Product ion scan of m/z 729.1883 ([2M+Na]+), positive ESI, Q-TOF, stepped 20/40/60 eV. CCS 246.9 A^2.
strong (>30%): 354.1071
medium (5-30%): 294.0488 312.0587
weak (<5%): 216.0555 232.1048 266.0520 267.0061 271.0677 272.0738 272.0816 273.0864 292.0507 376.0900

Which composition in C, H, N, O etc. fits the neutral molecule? C16H14F3N3O3. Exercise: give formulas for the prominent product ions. 312.0587 C13H9F3N3O3+. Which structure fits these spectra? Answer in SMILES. Cc1cc(-c2nc(-c3ccc(OC(C)C)cc3C(F)(F)F)no2)no1.
